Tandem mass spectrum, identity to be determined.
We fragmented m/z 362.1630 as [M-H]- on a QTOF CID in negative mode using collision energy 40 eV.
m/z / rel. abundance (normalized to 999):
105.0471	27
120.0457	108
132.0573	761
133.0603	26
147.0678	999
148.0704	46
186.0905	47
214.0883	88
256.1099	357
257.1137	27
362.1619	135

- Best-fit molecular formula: C20H21N5O2
- Any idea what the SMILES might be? Cc1ccn2c(NC(=O)C3CCN(C(=O)c4ccccc4)CC3)nnc2c1
